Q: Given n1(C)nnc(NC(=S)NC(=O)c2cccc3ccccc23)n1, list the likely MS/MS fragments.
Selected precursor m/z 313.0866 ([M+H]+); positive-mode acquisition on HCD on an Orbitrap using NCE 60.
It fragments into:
91.054:2; 95.049:2; 103.054:3; 117.069:2; 127.054:10 [C10H7+]; 145.064:79; 155.049:100 [C11H7O+]; 155.060:94
